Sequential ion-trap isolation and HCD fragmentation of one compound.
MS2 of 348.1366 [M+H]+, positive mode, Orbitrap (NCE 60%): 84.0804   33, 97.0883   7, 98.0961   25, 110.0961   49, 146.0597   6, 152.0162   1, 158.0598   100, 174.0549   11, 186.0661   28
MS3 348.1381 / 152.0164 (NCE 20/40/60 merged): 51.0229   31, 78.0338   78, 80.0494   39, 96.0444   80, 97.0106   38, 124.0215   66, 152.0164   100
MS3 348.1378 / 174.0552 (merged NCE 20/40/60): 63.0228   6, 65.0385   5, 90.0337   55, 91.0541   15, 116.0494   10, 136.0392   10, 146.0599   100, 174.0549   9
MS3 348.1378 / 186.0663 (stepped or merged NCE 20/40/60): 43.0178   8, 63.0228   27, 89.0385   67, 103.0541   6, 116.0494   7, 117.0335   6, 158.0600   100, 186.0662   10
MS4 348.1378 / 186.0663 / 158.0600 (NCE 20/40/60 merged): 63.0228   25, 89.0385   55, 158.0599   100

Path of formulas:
C17H22N3O3S+, minus C10H16N2O2 gives C7H6NOS+
Neutral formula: C17H21N3O3S
Q: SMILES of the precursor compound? Cc1nc(-c2ccc(S(=O)(=O)N3CC(N4CCCC4)C3)cc2)co1
